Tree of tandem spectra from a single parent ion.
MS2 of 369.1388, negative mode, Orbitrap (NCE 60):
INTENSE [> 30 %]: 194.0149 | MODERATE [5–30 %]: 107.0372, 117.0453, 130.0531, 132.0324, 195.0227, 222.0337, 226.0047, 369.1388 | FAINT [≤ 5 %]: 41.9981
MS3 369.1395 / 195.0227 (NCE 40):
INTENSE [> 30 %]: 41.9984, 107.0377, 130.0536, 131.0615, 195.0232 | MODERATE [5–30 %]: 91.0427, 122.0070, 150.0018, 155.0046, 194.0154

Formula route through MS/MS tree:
C19H21N4O2S-, minus C11H14N2 gives C8H7N2O2S-
1. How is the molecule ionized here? [M-H]-
2. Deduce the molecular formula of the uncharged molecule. C19H22N4O2S
3. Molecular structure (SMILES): Cc1ccccc1N1CCN(CC2=NS(=O)(=O)c3ccccc3N2)CC1
